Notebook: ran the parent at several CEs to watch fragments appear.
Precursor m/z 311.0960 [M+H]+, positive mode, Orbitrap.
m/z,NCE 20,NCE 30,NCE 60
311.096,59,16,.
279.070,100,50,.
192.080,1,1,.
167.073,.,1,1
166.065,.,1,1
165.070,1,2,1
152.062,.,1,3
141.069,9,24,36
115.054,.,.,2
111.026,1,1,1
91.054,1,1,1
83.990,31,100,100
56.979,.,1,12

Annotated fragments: 279.070 C15H11N4S+, 141.069 C11H9+
Formula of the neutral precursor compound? C16H14N4OS
SMILES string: COCc1nnc2sc(Cc3cccc4ccccc34)nn12
